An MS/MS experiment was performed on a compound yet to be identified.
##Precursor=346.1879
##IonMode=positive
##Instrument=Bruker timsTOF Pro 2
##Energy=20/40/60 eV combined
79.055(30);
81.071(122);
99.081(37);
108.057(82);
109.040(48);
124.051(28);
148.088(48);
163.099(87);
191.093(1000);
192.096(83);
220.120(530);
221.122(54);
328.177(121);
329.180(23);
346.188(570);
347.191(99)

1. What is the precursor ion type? [M+H]+
2. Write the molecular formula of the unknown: C17H23N5O3
3. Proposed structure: Cn1cnc(-c2nnc(C3(C)CN(C(=O)C4CCC(C)(C)O4)C3)o2)c1
